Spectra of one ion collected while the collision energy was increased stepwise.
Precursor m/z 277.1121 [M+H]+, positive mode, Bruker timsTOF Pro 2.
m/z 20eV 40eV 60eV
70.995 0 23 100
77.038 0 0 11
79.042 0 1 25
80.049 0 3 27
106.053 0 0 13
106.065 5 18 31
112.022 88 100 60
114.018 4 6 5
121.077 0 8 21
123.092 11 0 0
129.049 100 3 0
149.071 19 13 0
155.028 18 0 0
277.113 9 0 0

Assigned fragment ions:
155.028 C6H7N2OS+; 149.071 C8H9N2O+; 129.049 C5H9N2S+; 123.092 C7H11N2+; 121.077 C7H9N2+; 112.022 C5H6NS+; 106.065 C7H8N+; 106.053 C6H6N2+
Formula:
C13H16N4OS
Molecular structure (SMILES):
Cc1nc(CNC(=O)NC(C)c2ccncc2)cs1
